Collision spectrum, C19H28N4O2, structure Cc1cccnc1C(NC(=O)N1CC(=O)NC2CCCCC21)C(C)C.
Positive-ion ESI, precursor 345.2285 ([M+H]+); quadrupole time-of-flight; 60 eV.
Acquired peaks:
77.0387; 3 | 79.0545; 6 | 81.0701; 5 | 92.0496; 5 | 98.0969; 6 | 106.0654; 33 | 107.0734; 40 | 117.0576; 3 |
118.0656; 31 | 120.0812; 6 | 132.0814; 19 | 133.0889; 15 | 148.0640; 3 | 148.1126; 100
CCS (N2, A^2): 188.8
